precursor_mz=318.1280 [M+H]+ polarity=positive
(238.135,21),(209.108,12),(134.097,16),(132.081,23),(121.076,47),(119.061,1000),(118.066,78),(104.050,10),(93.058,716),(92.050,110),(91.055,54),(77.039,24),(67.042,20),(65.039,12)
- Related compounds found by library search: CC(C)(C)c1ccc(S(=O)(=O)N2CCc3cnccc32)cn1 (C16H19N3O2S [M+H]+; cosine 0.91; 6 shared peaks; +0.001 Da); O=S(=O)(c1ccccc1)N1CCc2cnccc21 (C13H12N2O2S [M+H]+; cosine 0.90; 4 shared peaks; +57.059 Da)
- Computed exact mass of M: 317.1198
- Formula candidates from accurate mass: C10H25Cl2N5S (-0.2 ppm), C16H19N3O2S (+2.9 ppm), C12H19N3O7 (-5.0 ppm), C13H17F2N3O4 (+6.3 ppm), C18H20ClNO2 (+7.8 ppm); 50 CHNOPSFCl formulas within 10 ppm
- What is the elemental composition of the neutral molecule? C16H19N3O2S
- Sum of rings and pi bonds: 9
- Which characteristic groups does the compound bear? aniline nitrogen; sulfonamide; benzene ring; pyridine
- Deduced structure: Cc1ccc(S(=O)(=O)N2CCc3cnccc32)cc1N(C)C
- Exam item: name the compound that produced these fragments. N,N,2-trimethyl-5-{1H,2H,3H-pyrrolo[3,2-c]pyridine-1-sulfonyl}aniline
- Which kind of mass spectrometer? Bruker timsTOF Pro 2
- Energy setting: 60 eV
- CCS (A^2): 177.2
